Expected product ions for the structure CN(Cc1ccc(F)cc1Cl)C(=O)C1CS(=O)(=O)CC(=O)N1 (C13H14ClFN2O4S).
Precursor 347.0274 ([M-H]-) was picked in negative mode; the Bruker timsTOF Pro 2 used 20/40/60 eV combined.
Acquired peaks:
+ (below 5%):
198.0129 [C9H6ClFNO-]	283.0666 [C13H13ClFN2O2-]	63.9615 [O2S-]	121.9917 [C2H4NO3S-]	178.0661
++ (5-30%):
110.0242 [C5H4NO2-]	78.9855 [CH3O2S-]	205.0780 [C11H10FN2O-]
+++ (above 30% of base peak):
241.0545
